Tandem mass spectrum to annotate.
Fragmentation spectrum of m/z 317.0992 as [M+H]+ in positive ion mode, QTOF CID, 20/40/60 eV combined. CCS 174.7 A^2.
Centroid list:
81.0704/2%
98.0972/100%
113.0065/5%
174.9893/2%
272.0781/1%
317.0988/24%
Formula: C13H20N2O3S2
Smiles: CS(=O)(=O)c1ccc(CNC(=O)C2CCCCCN2)s1
